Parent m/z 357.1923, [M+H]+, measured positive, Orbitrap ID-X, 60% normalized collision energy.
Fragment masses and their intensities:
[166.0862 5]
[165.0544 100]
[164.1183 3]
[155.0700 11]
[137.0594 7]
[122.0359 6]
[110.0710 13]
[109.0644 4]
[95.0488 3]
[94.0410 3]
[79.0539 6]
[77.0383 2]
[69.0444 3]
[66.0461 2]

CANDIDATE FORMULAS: C19H24N4O3 (+0.5 ppm), C16H33FO3S2 (-1.4 ppm), C12H24N10OS (-1.4 ppm), C17H29N2O4P (-4.1 ppm), C18H28O7 (+4.3 ppm); 26 CHNOPSFCl formulas within 5 ppm
FORMULA: C19H24N4O3
DIAGNOSTIC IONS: 77.0383 = phenyl
SMILES: COc1ccc(C(=O)N2CCC(Nc3ccnc(C)n3)CC2)cc1OC
